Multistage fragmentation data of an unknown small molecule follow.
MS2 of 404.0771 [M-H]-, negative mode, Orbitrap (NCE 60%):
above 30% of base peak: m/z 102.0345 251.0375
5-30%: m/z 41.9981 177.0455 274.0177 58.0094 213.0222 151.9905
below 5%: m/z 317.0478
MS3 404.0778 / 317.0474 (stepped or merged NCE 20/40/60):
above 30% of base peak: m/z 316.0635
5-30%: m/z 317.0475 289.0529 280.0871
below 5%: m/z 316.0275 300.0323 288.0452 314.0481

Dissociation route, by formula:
C20H14ClF3N3O-, minus CH4F3N gives C19H10ClN2O-
- Formula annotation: C20H15ClF3N3O
- Canonical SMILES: N#Cc1ccc(C2(C3CC3)c3cc(Cl)ccc3NC(=O)N2CC(F)(F)F)cc1
